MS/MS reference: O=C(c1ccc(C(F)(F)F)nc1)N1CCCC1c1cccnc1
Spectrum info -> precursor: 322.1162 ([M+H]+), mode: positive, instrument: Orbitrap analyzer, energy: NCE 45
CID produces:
80.049	24	C5H6N+
117.057	20	C8H7N+
130.065	27	C9H8N+
132.081	68	C9H10N+
147.092	100	C9H11N2+
148.099	43	C9H12N2+
164.032	14
174.016	87	C7H3F3NO+
176.032	12	C7H5F3NO+
304.106	19	C16H13F3N3+
322.116	31	C16H15F3N3O+
